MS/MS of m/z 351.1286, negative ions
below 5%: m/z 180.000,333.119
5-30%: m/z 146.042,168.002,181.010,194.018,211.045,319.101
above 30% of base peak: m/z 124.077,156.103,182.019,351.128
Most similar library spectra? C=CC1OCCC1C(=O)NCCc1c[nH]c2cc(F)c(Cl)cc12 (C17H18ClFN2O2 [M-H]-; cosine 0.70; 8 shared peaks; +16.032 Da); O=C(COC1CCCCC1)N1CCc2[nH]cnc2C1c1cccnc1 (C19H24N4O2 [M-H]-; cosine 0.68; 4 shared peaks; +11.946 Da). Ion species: [M-H]-. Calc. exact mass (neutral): 352.1354. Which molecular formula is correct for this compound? C18H22ClFN2O2. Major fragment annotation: 182.019 C9H6ClFN-, 156.103 C8H14NO2-, 124.077 C7H10NO-. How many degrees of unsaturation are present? 8. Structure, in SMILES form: COC1CCCC(C(=O)NCCc2c[nH]c3cc(F)c(Cl)cc23)C1. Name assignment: N-[2-(5-chloro-6-fluoro-1H-indol-3-yl)ethyl]-3-methoxycyclohexane-1-carboxamide. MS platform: Bruker timsTOF Pro 2. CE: 40 eV. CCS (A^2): 180.3.
